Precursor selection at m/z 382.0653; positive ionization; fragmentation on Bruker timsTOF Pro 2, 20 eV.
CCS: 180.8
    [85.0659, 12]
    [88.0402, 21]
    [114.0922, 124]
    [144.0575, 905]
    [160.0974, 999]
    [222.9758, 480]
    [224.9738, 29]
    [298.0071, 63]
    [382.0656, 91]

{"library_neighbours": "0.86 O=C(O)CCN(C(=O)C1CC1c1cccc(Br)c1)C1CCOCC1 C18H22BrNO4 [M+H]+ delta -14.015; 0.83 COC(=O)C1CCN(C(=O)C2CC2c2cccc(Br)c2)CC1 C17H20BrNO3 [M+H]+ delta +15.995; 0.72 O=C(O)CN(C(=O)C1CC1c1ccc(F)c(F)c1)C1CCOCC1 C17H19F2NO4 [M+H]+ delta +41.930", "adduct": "[M+H]+", "formula": "C17H20BrNO4", "smiles": "O=C(O)CN(C(=O)C1CC1c1cccc(Br)c1)C1CCOCC1"}
